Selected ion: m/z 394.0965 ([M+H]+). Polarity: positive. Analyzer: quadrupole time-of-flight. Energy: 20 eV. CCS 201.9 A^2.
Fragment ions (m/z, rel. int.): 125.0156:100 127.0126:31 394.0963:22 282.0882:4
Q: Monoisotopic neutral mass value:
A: 393.0880
Q: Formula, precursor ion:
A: C21H17ClN3O3+
Q: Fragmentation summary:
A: 282.0882 C15H12N3O3+; 125.0156 C7H6Cl+
Q: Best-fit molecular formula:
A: C21H16ClN3O3
Q: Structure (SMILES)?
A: Cc1ccc2oc(C(=O)Nc3ccnn3Cc3ccc(Cl)cc3)cc(=O)c2c1
Q: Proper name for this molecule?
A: N-{1-[(4-chlorophenyl)methyl]-1H-pyrazol-5-yl}-6-methyl-4-oxo-4H-chromene-2-carboxamide
